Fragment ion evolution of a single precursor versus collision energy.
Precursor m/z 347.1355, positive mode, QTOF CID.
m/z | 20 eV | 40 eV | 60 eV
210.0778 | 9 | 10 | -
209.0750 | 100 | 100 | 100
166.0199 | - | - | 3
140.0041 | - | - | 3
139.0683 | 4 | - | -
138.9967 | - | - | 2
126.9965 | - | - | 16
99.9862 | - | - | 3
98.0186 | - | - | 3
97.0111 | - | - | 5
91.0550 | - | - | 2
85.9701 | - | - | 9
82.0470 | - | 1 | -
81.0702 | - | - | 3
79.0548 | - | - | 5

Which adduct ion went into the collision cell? [M+H]+. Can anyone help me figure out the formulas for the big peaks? 126.9965 C4H3N2OS+. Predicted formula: C14H20F2N4O2S. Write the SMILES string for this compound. C1CCCCC1c1cnc(NC(=O)NCC(=O)NCC(F)F)s1. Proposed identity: 2-{[(5-cyclohexyl-1,3-thiazol-2-yl)carbamoyl]amino}-N-(2,2-difluoroethyl)acetamide.
